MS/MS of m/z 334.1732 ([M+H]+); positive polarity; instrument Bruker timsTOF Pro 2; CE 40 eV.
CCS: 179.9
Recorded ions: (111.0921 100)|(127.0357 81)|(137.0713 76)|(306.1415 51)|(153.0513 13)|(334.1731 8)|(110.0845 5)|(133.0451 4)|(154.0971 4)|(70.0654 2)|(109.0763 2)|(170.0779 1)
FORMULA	C18H21F2N3O
SMILES	O=C(NCC1(c2c(F)cccc2F)CCC1)c1c(C)nn(C)c1C
